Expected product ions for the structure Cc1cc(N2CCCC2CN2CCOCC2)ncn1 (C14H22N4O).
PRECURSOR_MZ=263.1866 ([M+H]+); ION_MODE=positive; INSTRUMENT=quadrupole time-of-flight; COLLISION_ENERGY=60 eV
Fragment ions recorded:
66.0345:13 <C4H4N+>
80.0500:16 <C5H6N+>
82.0657:14 <C5H8N+>
93.0452:39 <C5H5N2+>
94.0530:31 <C5H6N2+>
95.0607:7 <C5H7N2+>
107.0608:28 <C6H7N2+>
108.0685:18 <C6H8N2+>
110.0714:13 <C5H8N3+>
121.0765:11 <C7H9N2+>
122.0718:59 <C6H8N3+>
134.0716:100 <C7H8N3+>
146.0715:8 <C8H8N3+>
147.0795:10
148.0871:63 <C8H10N3+>
176.1184:55 <C10H14N3+>
